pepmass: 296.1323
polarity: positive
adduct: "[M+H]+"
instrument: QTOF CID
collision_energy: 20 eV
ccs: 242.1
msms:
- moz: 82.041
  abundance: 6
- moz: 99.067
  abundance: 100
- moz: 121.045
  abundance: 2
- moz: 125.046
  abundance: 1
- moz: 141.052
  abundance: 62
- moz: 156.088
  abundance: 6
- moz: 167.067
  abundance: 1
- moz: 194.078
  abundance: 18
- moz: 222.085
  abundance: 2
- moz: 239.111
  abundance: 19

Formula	C13H15F2N5O
Groups	urea, benzene ring, aryl fluoride
Smiles	Fc1cc(F)ccc1C(C)n1cc(CNC(=O)NC)nn1
